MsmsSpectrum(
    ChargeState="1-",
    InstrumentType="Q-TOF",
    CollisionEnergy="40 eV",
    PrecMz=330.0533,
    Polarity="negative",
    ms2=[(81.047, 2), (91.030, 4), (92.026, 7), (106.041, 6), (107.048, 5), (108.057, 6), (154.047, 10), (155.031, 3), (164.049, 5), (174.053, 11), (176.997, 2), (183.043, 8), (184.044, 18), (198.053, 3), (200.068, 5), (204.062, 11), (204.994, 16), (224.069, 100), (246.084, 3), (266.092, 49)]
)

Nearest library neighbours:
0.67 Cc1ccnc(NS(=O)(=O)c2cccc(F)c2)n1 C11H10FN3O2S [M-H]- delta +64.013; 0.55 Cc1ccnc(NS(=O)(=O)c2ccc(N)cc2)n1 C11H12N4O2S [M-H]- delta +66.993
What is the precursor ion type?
[M-H]-
Monoisotopic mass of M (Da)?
331.0602
Q: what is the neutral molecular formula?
C13H12F3N3O2S
Index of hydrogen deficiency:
8
Molecular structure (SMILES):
n1c(C)ccnc1NS(=O)(=O)c1ccc(C(F)(F)F)cc1C
